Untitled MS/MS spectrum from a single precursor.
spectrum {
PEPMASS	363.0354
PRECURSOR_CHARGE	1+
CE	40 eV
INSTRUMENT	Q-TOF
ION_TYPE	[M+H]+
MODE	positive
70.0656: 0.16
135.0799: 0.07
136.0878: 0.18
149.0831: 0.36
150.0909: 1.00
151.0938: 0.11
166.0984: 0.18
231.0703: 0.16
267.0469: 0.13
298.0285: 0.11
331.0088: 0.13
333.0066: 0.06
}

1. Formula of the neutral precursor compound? C12H15ClN4O3S2
2. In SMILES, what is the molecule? COCc1nc2n(n1)CCCC2NS(=O)(=O)c1ccc(Cl)s1
3. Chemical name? 5-chloro-N-[2-(methoxymethyl)-5H,6H,7H,8H-[1,2,4]triazolo[1,5-a]pyridin-8-yl]thiophene-2-sulfonamide
